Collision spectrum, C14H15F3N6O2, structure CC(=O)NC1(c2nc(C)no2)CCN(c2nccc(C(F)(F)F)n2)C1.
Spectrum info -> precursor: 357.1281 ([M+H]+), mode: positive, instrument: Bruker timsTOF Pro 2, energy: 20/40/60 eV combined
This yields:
m/z 83.0248 intensidad 6
m/z 176.0436 intensidad 6 [C6H5F3N3+]
m/z 202.0592 intensidad 7 [C8H7F3N3+]
m/z 214.0592 intensidad 51 [C9H7F3N3+]
m/z 231.0859 intensidad 100 [C9H10F3N4+]
m/z 298.0920 intensidad 6 [C12H11F3N5O+]
m/z 315.1184 intensidad 34 [C12H14F3N6O+]
m/z 357.1290 intensidad 38 [C14H16F3N6O2+]
Collision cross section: 179.5
